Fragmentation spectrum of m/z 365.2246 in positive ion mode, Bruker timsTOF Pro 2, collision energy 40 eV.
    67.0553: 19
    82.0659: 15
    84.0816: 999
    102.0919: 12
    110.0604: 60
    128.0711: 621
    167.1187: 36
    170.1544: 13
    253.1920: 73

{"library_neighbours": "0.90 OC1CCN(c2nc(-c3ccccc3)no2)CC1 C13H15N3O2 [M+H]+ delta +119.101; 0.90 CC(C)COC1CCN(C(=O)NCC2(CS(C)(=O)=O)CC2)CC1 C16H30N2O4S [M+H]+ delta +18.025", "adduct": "[M+H]+", "neutral_mass": "364.2162", "formula": "C20H29FN2O3", "smiles": "CC(CNC(=O)N1CCC(OC2CCCC2)CC1)Oc1ccc(F)cc1"}
